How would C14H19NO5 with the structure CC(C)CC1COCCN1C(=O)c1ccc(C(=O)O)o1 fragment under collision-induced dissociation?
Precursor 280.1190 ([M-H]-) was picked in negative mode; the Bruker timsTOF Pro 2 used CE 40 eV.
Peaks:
111.0081 100 C5H3O3-
99.0814 42 C6H11O-
110.0250 29 C5H4NO2-
109.0164 17
194.1163 17
136.0377 16
108.0092 14 C5H2NO2-
236.1310 8 C13H18NO3-
108.0465 8 C6H6NO-
108.0227 7 C6H4O2-
66.0344 6 C4H4N-
109.0300 6 C6H5O2-
92.0502 5 C6H6N-
94.0328 5
123.0464 4 C7H7O2-
124.0430 4 C6H6NO2-
177.0926 4 C11H13O2-
109.0194 3 C5H3NO2-
